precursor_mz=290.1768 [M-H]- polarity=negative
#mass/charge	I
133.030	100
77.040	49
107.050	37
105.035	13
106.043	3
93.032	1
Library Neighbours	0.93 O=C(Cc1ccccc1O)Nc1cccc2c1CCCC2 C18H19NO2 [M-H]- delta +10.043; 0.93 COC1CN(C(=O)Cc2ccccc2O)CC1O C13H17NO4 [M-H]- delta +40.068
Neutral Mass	291.1834
Candidate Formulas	C10H25N7OS (-0.2 ppm), C17H25NO3 (+2.2 ppm), C12H26ClN5O (+5.1 ppm), C10H22FN7O2 (+7.5 ppm); 9 CHNOPSFCl formulas within 10 ppm
Formula	C17H25NO3
Fragments	133.030 C8H5O2-; 107.050 C7H7O-; 77.040 C6H5-
Smiles	O=C(Cc1ccccc1O)N(CCO)CC1CCCCC1
Instrument	Bruker timsTOF Pro 2
Collision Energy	60 eV
Ccs	172.0
